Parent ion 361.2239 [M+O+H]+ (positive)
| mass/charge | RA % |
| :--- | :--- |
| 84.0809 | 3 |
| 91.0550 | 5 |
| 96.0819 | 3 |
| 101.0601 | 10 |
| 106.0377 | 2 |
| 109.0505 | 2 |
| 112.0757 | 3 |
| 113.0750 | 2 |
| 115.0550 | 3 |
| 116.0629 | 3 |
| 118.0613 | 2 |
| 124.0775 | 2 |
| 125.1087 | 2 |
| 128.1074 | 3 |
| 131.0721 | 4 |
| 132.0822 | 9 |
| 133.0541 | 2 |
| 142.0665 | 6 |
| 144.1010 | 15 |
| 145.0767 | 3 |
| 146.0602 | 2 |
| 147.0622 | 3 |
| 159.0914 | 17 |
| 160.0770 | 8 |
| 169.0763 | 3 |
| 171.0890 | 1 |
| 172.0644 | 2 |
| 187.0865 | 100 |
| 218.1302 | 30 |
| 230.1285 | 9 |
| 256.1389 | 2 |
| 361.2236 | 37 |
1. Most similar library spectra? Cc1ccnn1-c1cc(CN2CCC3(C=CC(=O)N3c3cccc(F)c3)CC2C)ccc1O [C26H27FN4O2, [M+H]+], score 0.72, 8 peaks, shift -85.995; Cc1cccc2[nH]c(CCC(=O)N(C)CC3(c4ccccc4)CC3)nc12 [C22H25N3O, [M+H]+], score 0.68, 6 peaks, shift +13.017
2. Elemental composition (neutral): C19H28N4O2
3. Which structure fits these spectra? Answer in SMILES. COc1ccccc1-n1nccc1CN(C)CC1CC(OC)CN1C
4. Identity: {[(2S,4S)-4-methoxy-1-methylpyrrolidin-2-yl]methyl}({[1-(2-methoxyphenyl)-1H-pyrazol-5-yl]methyl})methylamine
5. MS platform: Bruker timsTOF Pro 2
6. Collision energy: 20/40/60 eV combined
7. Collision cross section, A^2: 180.6
